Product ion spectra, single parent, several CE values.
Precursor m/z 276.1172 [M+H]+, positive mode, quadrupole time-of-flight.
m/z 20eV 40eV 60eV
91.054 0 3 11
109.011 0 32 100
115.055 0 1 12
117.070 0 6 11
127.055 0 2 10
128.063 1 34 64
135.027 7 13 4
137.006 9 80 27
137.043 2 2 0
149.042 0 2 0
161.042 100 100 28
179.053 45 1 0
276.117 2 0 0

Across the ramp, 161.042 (C10H9S+) is the base peak at the low end and 109.011 (C6H5S+) at the high end.
FRAGMENTS: 179.053 C10H11OS+; 161.042 C10H9S+; 137.006 C7H5OS+; 135.027 C8H7S+; 109.011 C6H5S+
FORMULA: C14H17N3OS
SMILES: Cc1cc(NC(=O)c2ccccc2SC(C)C)[nH]n1
NAME: N-(3-methyl-1H-pyrazol-5-yl)-2-(propan-2-ylsulfanyl)benzamide
